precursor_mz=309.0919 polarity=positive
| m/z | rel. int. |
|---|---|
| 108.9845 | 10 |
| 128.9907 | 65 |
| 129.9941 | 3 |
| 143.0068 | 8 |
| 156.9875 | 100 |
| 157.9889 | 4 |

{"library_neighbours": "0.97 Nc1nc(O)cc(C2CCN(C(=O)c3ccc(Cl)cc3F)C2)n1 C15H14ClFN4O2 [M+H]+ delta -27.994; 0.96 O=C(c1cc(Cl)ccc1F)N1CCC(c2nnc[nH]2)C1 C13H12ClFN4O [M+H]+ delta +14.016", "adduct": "[M+H]+", "neutral_mass": "308.0840", "formula": "C14H14ClFN4O", "fragments": "156.9875 C7H3ClFO+, 128.9907 C6H3ClF+, 108.9845 C6H2Cl+", "rdbe": "9", "groups": "amide; benzene ring; pyrrolidine; aryl fluoride; aryl chloride", "smiles": "C1CC(Cn2ccnn2)N(C(=O)c2ccc(F)cc2Cl)C1", "instrument": "Bruker timsTOF Pro 2", "collision_energy": "60 eV", "ccs": "166.7"}
